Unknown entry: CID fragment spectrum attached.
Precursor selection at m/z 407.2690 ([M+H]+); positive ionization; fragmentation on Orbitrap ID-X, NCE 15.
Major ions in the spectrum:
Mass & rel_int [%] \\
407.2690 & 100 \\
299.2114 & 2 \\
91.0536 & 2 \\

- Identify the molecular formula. C26H34N2O2
- Suggested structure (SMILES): C(=O)(Cc1cccc(C)c1)N1CCC(N2CCCC2COCc2ccccc2)CC1
